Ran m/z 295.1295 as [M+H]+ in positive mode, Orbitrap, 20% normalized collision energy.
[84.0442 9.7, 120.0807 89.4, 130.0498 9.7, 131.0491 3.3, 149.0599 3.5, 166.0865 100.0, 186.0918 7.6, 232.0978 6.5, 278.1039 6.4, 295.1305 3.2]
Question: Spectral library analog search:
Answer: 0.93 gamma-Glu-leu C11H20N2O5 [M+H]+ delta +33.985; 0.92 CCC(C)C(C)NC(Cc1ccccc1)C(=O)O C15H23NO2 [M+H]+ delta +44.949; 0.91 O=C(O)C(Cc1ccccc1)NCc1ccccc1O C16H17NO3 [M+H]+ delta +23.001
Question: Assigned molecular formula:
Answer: C14H18N2O5
Question: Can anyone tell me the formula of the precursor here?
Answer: C14H19N2O5+
Question: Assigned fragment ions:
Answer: 166.0865 C9H12NO2+, 130.0498 C5H8NO3+, 120.0807 C8H10N+
Question: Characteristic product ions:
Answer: 120.0807 = phenylalanine immonium
Question: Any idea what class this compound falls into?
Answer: Organic acids and derivatives > Carboxylic acids and derivatives > Amino acids, peptides, and analogues
Question: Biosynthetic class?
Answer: Amino acids and Peptides / Small peptides / Dipeptides
Question: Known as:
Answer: H-gamma-glu-phe-oh
Question: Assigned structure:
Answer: OC(=O)C(N)CCC(=O)NC(Cc1ccccc1)C(=O)O
Question: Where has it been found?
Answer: Allium sativum, Allium cepa
